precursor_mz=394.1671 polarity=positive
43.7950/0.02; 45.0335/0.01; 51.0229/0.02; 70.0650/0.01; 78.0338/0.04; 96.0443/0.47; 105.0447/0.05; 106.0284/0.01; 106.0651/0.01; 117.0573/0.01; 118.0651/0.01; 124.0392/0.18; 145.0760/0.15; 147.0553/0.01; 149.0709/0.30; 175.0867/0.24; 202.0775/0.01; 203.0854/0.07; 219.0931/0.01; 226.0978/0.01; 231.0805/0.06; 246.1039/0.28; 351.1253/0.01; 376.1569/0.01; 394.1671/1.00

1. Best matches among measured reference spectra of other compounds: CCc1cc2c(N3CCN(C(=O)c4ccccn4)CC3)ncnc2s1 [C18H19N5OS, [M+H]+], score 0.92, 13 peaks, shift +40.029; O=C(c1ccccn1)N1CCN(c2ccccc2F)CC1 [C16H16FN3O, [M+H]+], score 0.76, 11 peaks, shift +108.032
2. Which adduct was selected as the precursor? [M+H]+
3. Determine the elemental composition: C21H20FN5O2
4. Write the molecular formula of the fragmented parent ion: C21H21FN5O2+
5. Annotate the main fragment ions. 246.1039 C13H13FN3O+; 175.0867 C10H11N2O+; 149.0709 C8H9N2O+; 145.0760 C9H9N2+; 105.0447 C6H5N2+; 96.0443 C5H6NO+; 78.0338 C5H4N+
6. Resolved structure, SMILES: COc1ccc(-c2ncnc(N3CCN(C(=O)c4ccccn4)CC3)c2F)cc1
7. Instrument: Orbitrap ID-X, MSn scans merged into one pseudo-MS2
8. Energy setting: merged NCE 20/40/45/60
